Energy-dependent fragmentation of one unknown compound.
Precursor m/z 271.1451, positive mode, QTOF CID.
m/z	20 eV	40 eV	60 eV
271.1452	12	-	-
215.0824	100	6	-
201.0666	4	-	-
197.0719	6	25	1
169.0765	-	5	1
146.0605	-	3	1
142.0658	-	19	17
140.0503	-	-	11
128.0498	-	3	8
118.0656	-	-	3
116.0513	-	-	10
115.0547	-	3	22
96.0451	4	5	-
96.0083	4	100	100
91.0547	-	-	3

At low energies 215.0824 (C12H11N2O2+) dominates the spectrum; 96.0083 (C4H2NO2+) does so at high energies.
Identify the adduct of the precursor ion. [M+H]+
MS2 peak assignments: 215.0824 C12H11N2O2+; 197.0719 C12H9N2O+; 142.0658 C10H8N+; 140.0503 C10H6N+; 115.0547 C9H7+; 96.0083 C4H2NO2+
MolecularFormula: C16H18N2O2
Which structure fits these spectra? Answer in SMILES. CC1CC(C)(C)N(C(=O)c2cocn2)c2ccccc21
